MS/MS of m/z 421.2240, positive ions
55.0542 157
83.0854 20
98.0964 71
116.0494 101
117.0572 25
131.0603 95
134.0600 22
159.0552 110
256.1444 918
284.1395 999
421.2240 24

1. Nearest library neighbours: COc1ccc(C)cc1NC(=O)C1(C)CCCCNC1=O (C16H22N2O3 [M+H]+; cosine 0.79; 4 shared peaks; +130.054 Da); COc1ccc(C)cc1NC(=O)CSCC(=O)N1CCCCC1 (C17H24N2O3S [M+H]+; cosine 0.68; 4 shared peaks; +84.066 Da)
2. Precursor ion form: [M+H]+
3. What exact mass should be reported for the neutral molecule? 420.2161
4. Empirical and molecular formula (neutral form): C24H28N4O3
5. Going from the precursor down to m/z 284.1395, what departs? C8H11NO
6. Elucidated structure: CCOc1ccc(NC(=O)Cn2c(=O)nc(N3CCCC(C)C3)c3ccccc32)cc1
7. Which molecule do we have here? N-(4-ETHOXYPHENYL)-2-[4-(3-METHYLPIPERIDIN-1-YL)-2-OXO-1,2-DIHYDROQUINAZOLIN-1-YL]ACETAMIDE
8. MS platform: Orbitrap ID-X, MSn scans merged into one pseudo-MS2
9. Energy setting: stepped or merged NCE 20/30/40/60
